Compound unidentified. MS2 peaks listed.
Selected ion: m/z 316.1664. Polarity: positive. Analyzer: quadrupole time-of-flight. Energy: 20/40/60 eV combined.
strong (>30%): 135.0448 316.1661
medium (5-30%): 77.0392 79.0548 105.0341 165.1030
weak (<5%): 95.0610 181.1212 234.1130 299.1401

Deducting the [M+H]+ adduct from the precursor gives 316.1664 - 1.0073 = 315.1591 Da.
How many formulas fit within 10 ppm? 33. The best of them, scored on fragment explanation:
C10H21N9OS +0.5 ppm, 100%
C17H21N3O3 +2.6 ppm, 100%
C12H22ClN7O +5.4 ppm, 100%
C11H22N7O2P +5.9 ppm, 100%
Result: C17H21N3O3 (+2.6 ppm, RDBE 9). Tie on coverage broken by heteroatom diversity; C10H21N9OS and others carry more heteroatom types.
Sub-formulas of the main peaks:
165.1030 C9H13N2O+, loss of C8H9NO2
135.0448 C8H7O2+, loss of C9H15N3O
105.0341 C7H5O+, loss of C10H17N3O2
79.0548 C6H7+, loss of C11H15N3O3
77.0392 C6H5+, loss of C11H17N3O3; phenyl
These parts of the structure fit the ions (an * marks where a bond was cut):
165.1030 *C1CCCOC1c1cnn(C)c1
135.0448 *Cc1cccc2c1OCO2
These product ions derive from c1ccc(CNC2CCCOC2c2cnn(C)c2)c2c1OCO2, molecular formula C17H21N3O3.
